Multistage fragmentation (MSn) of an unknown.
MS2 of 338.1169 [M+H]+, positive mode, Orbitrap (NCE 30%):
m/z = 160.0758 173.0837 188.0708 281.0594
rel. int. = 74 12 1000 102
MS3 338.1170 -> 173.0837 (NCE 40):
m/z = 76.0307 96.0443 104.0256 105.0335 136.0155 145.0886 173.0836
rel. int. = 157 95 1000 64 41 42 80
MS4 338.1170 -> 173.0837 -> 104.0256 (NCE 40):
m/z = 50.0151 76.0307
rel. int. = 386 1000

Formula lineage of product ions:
C15H20N3O4S+ -(C4H9N2O3S)-> C11H11NO+ -(C4H7N)-> C7H4O+
Which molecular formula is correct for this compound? C15H19N3O4S. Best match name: N-cyclopropyl-4-(3-sulfamoylpyrrolidine-1-carbonyl)benzamide. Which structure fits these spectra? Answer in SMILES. NS(=O)(=O)C1CCN(C(=O)c2ccc(C(=O)NC3CC3)cc2)C1.
